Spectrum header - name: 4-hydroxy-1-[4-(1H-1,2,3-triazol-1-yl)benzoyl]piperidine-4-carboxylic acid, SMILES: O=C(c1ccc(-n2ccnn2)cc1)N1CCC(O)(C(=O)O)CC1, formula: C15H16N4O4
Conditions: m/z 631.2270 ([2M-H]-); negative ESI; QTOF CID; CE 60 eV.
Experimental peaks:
above 30% of base peak: [159.056 / 315.110]
5-30%: [144.066 / 171.056 / 187.062 / 241.098 / 287.103]
below 5%: [116.050]
Collision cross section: 242.1
